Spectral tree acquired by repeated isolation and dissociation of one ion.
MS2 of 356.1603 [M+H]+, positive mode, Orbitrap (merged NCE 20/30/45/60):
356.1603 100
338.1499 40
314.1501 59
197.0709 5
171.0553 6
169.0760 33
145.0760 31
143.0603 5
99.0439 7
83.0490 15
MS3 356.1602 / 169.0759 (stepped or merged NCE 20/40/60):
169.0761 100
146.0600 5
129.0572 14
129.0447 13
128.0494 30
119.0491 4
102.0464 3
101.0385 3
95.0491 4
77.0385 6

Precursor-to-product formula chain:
C19H22N3O4+, minus C8H13NO4 gives C11H9N2+
formula	C19H21N3O4
smiles	CC(=O)Nc1cccc2c(C(=O)N3CCC4(CC3)OCCO4)ccnc12
name	N-(4-{1,4-DIOXA-8-AZASPIRO[4.5]DECANE-8-CARBONYL}QUINOLIN-8-YL)ACETAMIDE
